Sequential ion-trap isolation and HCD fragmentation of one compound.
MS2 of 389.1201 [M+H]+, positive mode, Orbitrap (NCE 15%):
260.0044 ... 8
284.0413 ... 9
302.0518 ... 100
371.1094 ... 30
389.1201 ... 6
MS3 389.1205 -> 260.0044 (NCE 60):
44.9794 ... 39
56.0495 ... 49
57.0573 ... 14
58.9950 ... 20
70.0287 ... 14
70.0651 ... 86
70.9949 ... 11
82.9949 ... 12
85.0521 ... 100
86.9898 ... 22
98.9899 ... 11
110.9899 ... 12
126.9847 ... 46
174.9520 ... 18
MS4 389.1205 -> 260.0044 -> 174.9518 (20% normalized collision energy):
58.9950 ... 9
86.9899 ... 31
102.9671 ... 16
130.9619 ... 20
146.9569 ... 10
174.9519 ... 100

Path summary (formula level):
C16H25N2O5S2+ -(C7H15NO)-> C9H10NO4S2+ -(C4H7NO)-> C5H3O3S2+
- Formula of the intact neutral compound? C16H24N2O5S2
- Any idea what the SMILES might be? C1CN(S(=O)(=O)c2ccsc2C(=O)N2CCCC2CC(C)O)CCO1
